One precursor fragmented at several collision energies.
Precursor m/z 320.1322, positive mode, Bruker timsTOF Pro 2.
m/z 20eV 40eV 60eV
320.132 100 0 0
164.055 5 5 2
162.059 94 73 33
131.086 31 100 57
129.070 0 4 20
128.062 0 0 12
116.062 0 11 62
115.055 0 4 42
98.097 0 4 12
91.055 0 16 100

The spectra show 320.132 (C17H22NO3S+) as the strongest signal at low energy, with 91.055 (C7H7+) taking its place at high energy.
1. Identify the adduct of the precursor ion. [M+H]+
2. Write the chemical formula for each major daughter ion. 162.059 C6H12NO2S+; 131.086 C10H11+; 129.070 C10H9+; 128.062 C10H8+; 116.062 C9H8+; 115.055 C9H7+; 98.097 C6H12N+; 91.055 C7H7+
3. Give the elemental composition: C17H21NO3S
4. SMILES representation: O=C(Cc1cccc(C2CC2)c1)N1CC2CS(=O)(=O)CC2C1
